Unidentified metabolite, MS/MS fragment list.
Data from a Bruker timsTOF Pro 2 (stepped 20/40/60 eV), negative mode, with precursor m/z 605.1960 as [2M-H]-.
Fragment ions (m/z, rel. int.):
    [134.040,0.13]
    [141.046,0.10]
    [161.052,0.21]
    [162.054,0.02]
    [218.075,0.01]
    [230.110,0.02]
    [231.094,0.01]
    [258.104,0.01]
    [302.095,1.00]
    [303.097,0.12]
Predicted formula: C15H14FN3O3. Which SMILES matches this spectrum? O=C(O)CN(C(=O)c1ccn(-c2ccccc2F)n1)C1CC1.
